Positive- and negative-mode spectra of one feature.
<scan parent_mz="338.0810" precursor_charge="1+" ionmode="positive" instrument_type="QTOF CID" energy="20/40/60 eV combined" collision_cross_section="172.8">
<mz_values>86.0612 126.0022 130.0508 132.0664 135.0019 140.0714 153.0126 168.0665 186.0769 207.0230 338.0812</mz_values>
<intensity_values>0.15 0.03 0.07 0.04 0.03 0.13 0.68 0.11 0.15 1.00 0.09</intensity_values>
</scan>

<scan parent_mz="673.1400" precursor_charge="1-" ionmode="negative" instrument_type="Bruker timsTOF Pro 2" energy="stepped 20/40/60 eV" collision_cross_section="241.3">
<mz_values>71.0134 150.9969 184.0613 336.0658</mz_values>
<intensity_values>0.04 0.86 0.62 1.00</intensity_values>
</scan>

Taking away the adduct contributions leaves 337.0737 from 338.0810 as [M+H]+, 337.0736 from 673.1400 as [2M-H]-.
FORMULA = C14H15N3O5S
FRAGMENTS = from the [M+H]+ precursor, 207.0230 C9H7N2O2S+; 186.0769 C8H12NO4+; 153.0126 C6H5N2OS+; 140.0714 C7H10NO2+; 86.0612 C4H8NO+
SMILES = O=C(O)C1COCCN1C(=O)CCn1cnc2sccc2c1=O
